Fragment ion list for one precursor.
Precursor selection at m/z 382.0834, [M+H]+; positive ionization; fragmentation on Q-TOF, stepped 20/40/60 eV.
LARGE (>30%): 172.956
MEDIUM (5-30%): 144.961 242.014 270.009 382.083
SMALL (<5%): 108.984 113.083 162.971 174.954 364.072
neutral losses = H2O (water) to 364.072
formula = C16H17Cl2N5O2
smiles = Cn1cnnc1CNC(=O)C1CCCN1C(=O)c1ccc(Cl)c(Cl)c1
